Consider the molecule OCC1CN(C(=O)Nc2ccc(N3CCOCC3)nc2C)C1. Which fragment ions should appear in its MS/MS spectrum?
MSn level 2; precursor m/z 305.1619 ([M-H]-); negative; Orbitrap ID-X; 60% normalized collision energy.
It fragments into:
mz = [41.9981, 55.0184, 57.0340, 149.0351, 160.0511, 172.0512, 174.0672]
intensity = [100, 28, 40, 55, 21, 20, 16]
ion = ["CNO-", "C3H3O-", "C3H5O-", "", "C8H6N3O-", "C9H6N3O-", "C9H8N3O-"]
